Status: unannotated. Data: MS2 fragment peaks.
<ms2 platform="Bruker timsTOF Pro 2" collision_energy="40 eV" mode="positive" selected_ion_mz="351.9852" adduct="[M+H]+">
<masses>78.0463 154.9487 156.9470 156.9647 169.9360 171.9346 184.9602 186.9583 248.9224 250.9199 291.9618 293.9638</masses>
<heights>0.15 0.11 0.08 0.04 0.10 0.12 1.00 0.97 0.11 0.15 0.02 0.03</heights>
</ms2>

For [M+H]+ the neutral molecule weighs 351.9852 - 1.0073 = 350.9779.
The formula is C11H14BrNO5S (+0.9 ppm, RDBE 5).
Interpreting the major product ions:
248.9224 C7H6BrO3S+, loss of C4H9NO2
184.9602 C7H6BrO+, loss of C4H9NO4S
169.9360 C6H3BrO+, loss of C5H12NO4S
154.9487 C6H4Br+, loss of C5H11NO5S
78.0463 C6H6+, loss of C5H9BrNO5S
Substructures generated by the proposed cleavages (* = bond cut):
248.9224 *S(=O)(=O)c1cc(Br)cc(OC)c1
184.9602 *c1cc(Br)cc(OC)c1
169.9360 *Oc1cc(*)cc(Br)c1
154.9487 *c1cc(*)cc(Br)c1
Note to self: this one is c1(Br)cc(OC)cc(S(=O)(=O)N(C)CCC(=O)O)c1, C11H14BrNO5S.
